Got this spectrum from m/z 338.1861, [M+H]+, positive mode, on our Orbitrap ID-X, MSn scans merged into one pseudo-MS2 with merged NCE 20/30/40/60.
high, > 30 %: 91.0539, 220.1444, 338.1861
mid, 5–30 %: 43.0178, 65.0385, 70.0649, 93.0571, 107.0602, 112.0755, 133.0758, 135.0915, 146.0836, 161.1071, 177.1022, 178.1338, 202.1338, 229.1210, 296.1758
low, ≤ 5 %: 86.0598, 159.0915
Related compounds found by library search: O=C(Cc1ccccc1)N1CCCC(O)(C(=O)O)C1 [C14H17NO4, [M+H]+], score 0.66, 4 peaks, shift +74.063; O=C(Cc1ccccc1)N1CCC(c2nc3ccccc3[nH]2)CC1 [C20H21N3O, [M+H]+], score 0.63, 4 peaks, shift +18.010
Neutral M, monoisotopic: 337.1790
State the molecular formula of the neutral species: C20H23N3O2
Q: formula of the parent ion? C20H24N3O2+
Structurally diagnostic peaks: 91.0539 = benzyl/tropylium
Moieties: amide; aniline nitrogen; benzene ring; piperazine
Compound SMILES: CC(=O)N1CCN(c2ccccc2NC(=O)Cc2ccccc2)CC1
